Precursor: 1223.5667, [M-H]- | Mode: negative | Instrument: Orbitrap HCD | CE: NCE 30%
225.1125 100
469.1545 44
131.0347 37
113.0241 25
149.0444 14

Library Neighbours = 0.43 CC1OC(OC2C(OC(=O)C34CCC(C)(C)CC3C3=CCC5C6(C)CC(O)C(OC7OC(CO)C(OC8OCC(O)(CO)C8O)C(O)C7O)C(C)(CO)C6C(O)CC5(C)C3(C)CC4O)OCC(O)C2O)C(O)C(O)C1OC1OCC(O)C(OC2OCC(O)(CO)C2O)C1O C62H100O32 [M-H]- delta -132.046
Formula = C57H92O28
Diagnostic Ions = 113.0241 = hexuronic-acid or hexose ring fragment
Np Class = Terpenoids / Triterpenoids
Smiles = CC1OC(OC2C(OC(=O)C34CCC(C)(C)CC3C3=CCC5C6(C)CC(O)C(OC7OC(CO)C(O)C(O)C7O)C(C)(CO)C6C(O)CC5(C)C3(C)CC4O)OCC(O)C2O)C(O)C(O)C1OC1OCC(O)C(OC2OCC(O)(CO)C2O)C1O
Name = Butyroside B
Reported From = Diploknema butyracea
